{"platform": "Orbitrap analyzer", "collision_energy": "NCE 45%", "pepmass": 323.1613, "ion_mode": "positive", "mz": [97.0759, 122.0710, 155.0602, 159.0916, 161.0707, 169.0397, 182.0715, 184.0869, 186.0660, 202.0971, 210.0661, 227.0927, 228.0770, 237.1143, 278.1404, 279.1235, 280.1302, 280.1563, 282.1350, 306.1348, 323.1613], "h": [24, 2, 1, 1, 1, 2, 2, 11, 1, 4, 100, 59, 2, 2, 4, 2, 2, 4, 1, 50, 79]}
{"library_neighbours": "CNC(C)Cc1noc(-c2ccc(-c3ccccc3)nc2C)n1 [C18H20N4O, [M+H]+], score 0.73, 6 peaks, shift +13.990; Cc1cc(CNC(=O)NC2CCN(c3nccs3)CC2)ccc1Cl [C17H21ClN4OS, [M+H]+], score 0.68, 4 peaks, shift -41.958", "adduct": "[M+H]+", "formula": "C17H18N6O", "smiles": "Cc1cc(Nc2ccc(C(N)=O)cc2)nc(-n2nc(C)cc2C)n1"}
